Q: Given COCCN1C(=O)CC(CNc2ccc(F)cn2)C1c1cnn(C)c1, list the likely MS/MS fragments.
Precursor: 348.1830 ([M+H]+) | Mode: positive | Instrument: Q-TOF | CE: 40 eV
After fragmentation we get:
mz = [76.076,96.025,110.061,121.076,125.051,133.076,142.086,149.072,154.087,192.113,204.113,224.140];
rel_int = [0.09,0.10,0.09,0.89,1.00,0.12,0.25,0.41,0.12,0.45,0.13,0.50];
assignment = ["C3H10NO+","C5H3FN+","C6H8NO+","C7H9N2+","C6H6FN2+","C8H9N2+","C7H12NO2+","","C8H12NO2+","C10H14N3O+","C11H14N3O+","C11H18N3O2+"]
